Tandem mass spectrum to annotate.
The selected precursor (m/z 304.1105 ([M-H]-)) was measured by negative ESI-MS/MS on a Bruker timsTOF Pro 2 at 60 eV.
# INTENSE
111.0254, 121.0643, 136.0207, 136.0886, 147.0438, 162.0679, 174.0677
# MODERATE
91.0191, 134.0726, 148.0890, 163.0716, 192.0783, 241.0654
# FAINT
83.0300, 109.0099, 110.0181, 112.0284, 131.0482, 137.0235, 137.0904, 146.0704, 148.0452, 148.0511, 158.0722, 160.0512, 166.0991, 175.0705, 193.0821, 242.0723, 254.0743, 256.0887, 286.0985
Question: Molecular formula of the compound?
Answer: C15H16FN3O3
Question: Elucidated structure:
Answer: O=C(Nc1cc(C2CCOCC2)[nH]n1)c1cc(F)ccc1O
